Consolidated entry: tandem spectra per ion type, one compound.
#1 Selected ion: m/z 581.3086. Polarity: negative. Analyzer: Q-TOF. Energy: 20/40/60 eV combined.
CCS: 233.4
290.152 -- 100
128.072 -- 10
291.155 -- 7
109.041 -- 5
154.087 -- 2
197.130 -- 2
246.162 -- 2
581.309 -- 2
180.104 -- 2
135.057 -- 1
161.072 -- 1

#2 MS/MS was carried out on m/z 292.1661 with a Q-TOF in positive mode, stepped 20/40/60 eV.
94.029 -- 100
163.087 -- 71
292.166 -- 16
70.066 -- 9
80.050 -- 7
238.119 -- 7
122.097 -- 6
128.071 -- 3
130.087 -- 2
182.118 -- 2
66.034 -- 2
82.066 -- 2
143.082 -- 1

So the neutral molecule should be 291.1579 from 581.3086 as [2M-H]-; 291.1588 from 292.1661 as [M+H]+.
1. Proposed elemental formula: C15H21N3O3
2. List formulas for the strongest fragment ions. from the [2M-H]- precursor, 290.152 C15H20N3O3-, 128.072 C6H10NO2-, 109.041 C5H5N2O-
3. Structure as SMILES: O=C(O)CN(CC1CC1)C1CC(NC(=O)c2ccc[nH]2)C1
